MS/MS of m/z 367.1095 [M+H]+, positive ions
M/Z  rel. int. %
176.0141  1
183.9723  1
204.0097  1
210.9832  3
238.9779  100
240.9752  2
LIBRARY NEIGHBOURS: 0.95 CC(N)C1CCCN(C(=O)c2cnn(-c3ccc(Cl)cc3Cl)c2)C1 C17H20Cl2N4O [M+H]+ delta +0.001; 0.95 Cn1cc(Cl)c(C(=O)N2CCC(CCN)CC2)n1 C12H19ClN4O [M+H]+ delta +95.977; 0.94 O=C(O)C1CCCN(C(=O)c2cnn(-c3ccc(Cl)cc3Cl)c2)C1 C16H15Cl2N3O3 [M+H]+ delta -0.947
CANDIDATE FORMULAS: C20H15FN2O4 (+1.7 ppm), C17H20Cl2N4O (+2.2 ppm), C10H23ClN2O10 (-5.2 ppm), C14H20ClFN2O6 (+7.7 ppm); 135 CHNOPSFCl formulas within 10 ppm
FORMULA: C17H20Cl2N4O
FRAGMENTS: 238.9779 C10H5Cl2N2O+
SMILES: O=C(c1cnn(-c2ccc(Cl)cc2Cl)c1)N1CCCC(CNC)C1
NAME: ({1-[1-(2,4-dichlorophenyl)-1H-pyrazole-4-carbonyl]piperidin-3-yl}methyl)(methyl)amine
INSTRUMENT: Bruker timsTOF Pro 2
COLLISION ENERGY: 40 eV
CCS: 189.1
